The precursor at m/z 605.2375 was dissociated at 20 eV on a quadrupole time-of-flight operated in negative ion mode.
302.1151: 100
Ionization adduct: [2M-H]-. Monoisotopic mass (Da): 303.1219. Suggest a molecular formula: C15H17N3O4. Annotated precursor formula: C30H33N6O8-. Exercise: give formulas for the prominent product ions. 302.1151 C15H16N3O4-. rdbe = 9.
